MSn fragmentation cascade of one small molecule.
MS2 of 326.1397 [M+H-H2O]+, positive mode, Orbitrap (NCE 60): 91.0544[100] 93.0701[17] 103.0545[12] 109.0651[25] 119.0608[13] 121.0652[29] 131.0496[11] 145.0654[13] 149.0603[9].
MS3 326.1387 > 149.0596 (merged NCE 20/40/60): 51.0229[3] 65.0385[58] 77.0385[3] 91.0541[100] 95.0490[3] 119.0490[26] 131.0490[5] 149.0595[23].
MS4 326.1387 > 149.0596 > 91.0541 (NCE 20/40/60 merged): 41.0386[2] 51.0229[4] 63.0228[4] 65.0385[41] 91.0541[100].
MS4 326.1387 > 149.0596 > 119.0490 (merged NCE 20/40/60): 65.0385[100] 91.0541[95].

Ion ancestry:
C19H20NO4+ -(C10H11NO2)-> C9H9O2+ -(C2H2O2)-> C7H7+
C19H20NO4+ -(C10H11NO2)-> C9H9O2+ -(CH2O)-> C8H7O+
Formula	C19H21NO5
Smiles	C1Oc2ccc(C(C)(O)CNC(=O)COc3ccccc3C)cc2O1
